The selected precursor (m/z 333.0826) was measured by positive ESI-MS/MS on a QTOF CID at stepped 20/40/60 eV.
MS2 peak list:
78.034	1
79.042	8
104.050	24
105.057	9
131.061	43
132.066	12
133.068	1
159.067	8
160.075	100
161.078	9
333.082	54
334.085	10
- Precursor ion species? [M+H]+
- Neutral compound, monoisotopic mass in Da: 332.0743
- Looking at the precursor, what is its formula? C15H14FN4O2S+
- What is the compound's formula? C15H13FN4O2S
- Equivalents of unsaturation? 11
- Which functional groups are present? sulfonamide; benzene ring; pyridine; pyrazole; aryl fluoride
- Connectivity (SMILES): Cc1ccc(F)cc1S(=O)(=O)Nc1cc(-c2cccnc2)n[nH]1
